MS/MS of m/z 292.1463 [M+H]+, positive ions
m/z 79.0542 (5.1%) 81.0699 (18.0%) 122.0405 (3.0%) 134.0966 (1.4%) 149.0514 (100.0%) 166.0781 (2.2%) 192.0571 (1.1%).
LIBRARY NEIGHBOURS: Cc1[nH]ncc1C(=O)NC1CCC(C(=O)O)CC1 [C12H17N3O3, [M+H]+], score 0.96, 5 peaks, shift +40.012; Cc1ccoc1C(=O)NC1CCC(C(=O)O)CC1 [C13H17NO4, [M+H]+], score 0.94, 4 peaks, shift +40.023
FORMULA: C15H18FN3O2
FRAGMENTS: 149.0514 C8H6FN2+, 81.0699 C6H9+, 79.0542 C6H7+
SMILES: CC(O)(C(=O)NCc1nc2cc(F)ccc2[nH]1)C1CCC1
INSTRUMENT: Bruker timsTOF Pro 2
COLLISION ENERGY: 40 eV
CCS: 169.7
